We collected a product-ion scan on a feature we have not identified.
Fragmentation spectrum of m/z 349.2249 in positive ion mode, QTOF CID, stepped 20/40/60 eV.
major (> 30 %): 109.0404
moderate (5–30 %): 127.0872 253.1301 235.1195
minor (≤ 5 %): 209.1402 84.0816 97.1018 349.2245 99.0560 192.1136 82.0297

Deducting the [M+H]+ adduct from the precursor gives 349.2249 - 1.0073 = 348.2176 Da.
My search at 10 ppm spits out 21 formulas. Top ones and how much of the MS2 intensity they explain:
C11H28N10OS +2.3 ppm, 99%
C18H28N4O3 +4.3 ppm, 100%
C12H29N8O2P +7.2 ppm, 99%
Equal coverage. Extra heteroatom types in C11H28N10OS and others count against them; C18H28N4O3 stands (+4.3 ppm, RDBE 7).
Fragment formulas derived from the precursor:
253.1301 C11H17N4O3+, loss of C7H12
235.1195 C11H15N4O2+, loss of C7H14O
209.1402 C10H17N4O+, loss of C8H12O2
127.0872 C6H11N2O+, loss of C12H18N2O2
109.0404 C5H5N2O+, loss of C13H24N2O2
Which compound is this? cyclohexylmethyl 4-(1-methyl-1H-pyrazole-4-amido)piperidine-1-carboxylate, C18H28N4O3, SMILES Cn1cc(C(=O)NC2CCN(C(=O)OCC3CCCCC3)CC2)cn1.
